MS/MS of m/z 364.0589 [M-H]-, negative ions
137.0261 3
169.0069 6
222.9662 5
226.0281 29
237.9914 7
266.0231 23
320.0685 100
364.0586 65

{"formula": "C17H16ClNO6", "fragments": "320.0685 C16H15ClNO4-, 226.0281 C10H9ClNO3-, 169.0069 C8H6ClO2-", "groups": "carboxylic acid; amide; benzene ring; furan; aryl chloride", "name": "5-{[1-(8-chloro-2,3-dihydro-1,4-benzodioxin-6-yl)-N-methylformamido]methyl}-2-methylfuran-3-carboxylic acid", "smiles": "Cc1oc(CN(C)C(=O)c2cc(Cl)c3c(c2)OCCO3)cc1C(=O)O", "instrument": "Bruker timsTOF Pro 2", "collision_energy": "stepped 20/40/60 eV", "ccs": "179.2"}
